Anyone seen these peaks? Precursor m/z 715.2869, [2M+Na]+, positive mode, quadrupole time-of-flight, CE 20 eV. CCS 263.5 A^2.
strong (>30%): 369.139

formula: C19H20F2N2O2
rdbe: 10
